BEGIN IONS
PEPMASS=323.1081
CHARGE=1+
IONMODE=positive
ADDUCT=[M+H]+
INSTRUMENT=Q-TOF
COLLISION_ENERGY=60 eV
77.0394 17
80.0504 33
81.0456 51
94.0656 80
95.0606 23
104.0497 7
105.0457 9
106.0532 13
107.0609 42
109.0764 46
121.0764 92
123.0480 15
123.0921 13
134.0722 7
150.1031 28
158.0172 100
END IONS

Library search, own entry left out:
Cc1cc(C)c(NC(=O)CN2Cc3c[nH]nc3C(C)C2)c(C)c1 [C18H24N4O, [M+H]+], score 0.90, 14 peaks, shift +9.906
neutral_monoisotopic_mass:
322.0997
Formula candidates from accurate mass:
C20H15FO3 (+0.9 ppm), C15H16ClFN4O (+3.6 ppm), C11H18F4O6 (-9.7 ppm); 70 CHNOPSFCl formulas within 10 ppm
Which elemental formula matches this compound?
C15H16ClFN4O
Major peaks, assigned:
158.0172 C7H6ClFN+, 121.0764 C7H9N2+, 109.0764 C6H9N2+, 107.0609 C6H7N2+, 94.0656 C6H8N+
Translate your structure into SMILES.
CC1CN(CC(=O)Nc2ccc(Cl)c(F)c2)Cc2c[nH]nc21
